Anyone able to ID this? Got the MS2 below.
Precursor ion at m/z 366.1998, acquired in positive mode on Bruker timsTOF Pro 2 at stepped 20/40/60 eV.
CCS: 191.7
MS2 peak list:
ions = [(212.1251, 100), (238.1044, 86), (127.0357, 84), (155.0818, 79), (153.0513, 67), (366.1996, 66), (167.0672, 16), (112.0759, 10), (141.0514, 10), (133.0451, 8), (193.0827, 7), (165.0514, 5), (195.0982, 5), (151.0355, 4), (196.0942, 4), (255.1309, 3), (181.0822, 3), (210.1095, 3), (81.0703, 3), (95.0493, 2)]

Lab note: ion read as [M+H]+, so M = 366.1998 - 1.0073 = 365.1925 Da.
At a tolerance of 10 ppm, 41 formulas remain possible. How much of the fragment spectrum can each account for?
C14H31N5O2S2 +1.7 ppm, 61%
C19H25F2N3O2 +2.8 ppm, 99%
C13H27N5O7 +4.0 ppm, 77%
C12H22F3N9O +7.1 ppm, 79%
C24H25F2N -8.2 ppm, 63%
Looks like C19H25F2N3O2 is the answer: fragments fit, +2.8 ppm, RDBE 8.
Annotated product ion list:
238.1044 C13H14F2NO+, loss of C6H12N2O
212.1251 C12H16F2N+, loss of C7H10N2O2
155.0818 C7H11N2O2+, loss of C12H15F2N
153.0513 C9H7F2+, loss of C10H19N3O2
127.0357 C7H5F2+, loss of C12H21N3O2
Candidate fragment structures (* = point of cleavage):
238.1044 *C(=O)N1CCC(Cc2cc(F)cc(F)c2)CC1
212.1251 *N1CCC(Cc2cc(F)cc(F)c2)CC1
155.0818 *C(=O)NCC1(C)CCC(=O)N1
127.0357 *Cc1cc(F)cc(F)c1
So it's CC1(CNC(=O)N2CCC(Cc3cc(F)cc(F)c3)CC2)CCC(=O)N1, which fits C19H25F2N3O2.
